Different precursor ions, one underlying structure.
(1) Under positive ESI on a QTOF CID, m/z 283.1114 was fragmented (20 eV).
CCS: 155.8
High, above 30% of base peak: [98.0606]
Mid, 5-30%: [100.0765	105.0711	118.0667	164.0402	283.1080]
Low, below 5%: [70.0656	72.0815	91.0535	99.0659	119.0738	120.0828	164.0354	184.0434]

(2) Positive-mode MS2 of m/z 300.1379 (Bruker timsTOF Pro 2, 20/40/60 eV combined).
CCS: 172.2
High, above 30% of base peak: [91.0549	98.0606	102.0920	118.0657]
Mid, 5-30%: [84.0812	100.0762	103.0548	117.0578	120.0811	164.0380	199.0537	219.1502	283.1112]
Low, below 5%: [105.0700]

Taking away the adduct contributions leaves 299.1307 from 283.1114 as [M+H-NH3]+; 299.1306 from 300.1379 as [M+H]+.
Q: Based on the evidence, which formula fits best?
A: C13H21N3O3S
Q: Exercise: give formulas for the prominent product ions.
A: from the [M+H-NH3]+ precursor, 164.0402 C8H8N2S+, 118.0667 C8H8N+, 105.0711 C8H9+, 100.0765 C5H10NO+, 98.0606 C5H8NO+
Q: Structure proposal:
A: CC1CN(S(=O)(=O)NCC(N)c2ccccc2)CCO1
Q: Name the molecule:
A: N-(2-amino-2-phenylethyl)-2-methylmorpholine-4-sulfonamide
